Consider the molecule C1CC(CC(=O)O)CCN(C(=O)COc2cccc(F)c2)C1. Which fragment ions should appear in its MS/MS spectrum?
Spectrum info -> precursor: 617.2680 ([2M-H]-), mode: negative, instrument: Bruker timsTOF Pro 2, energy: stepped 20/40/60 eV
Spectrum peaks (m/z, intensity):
strong (>30%): 308.130
medium (5-30%): 206.135 111.025
weak (<5%): 156.103
Collision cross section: 240.7
